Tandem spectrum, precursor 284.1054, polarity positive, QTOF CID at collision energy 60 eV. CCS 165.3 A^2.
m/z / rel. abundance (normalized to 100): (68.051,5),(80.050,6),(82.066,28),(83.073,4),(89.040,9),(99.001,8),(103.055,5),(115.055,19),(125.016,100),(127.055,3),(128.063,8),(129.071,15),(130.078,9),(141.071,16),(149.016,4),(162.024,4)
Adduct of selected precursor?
[M+H]+
Molecular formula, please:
C14H18ClNO3
Enter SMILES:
COCC(=O)N1CCC(O)(Cc2cccc(Cl)c2)C1
